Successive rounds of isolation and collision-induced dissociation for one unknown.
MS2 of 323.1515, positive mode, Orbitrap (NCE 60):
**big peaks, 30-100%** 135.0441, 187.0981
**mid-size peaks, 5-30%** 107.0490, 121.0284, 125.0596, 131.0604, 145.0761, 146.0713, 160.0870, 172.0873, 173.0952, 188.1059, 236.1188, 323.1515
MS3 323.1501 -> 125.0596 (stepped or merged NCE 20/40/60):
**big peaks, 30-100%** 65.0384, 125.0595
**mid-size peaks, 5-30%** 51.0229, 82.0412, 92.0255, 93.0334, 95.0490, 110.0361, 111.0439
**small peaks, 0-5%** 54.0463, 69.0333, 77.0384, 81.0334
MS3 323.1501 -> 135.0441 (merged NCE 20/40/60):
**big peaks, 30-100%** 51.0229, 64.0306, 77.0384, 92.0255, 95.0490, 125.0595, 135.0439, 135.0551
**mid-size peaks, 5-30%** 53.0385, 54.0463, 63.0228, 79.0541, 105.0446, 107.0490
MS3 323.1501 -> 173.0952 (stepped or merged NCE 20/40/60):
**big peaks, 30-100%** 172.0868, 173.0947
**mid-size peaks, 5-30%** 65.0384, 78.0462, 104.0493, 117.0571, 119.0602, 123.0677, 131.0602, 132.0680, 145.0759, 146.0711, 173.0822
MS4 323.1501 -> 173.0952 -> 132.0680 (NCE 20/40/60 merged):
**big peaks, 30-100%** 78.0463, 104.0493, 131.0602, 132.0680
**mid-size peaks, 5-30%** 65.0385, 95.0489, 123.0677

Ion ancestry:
C18H19N4O2+ -(C10H12N4)-> C8H7O2+
1. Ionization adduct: [M+H]+
2. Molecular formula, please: C18H18N4O2
3. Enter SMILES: COc1cccc(C(=O)NCc2ccnc(-c3cnn(C)c3)c2)c1
